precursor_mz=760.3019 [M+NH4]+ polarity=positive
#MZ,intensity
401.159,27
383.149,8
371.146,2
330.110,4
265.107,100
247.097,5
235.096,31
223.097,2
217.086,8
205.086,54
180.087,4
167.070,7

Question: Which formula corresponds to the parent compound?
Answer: C34H46O18
Question: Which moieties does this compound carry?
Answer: alcohol; methoxy; glycoside; benzene ring
Question: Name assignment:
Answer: Liriodendrin
Question: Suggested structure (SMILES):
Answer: OCC1OC(Oc2c(OC)cc(C3OCC4C(c5cc(OC)c(OC6OC(CO)C(O)C(O)C6O)c(OC)c5)OCC34)cc2OC)C(O)C(O)C1O
Question: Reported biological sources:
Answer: Eleutherococcus senticosus, Viscum album, Kalopanax septemlobus, Sargentodoxa cuneata and others
Question: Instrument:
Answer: Orbitrap ID-X
Question: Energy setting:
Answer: NCE 20%
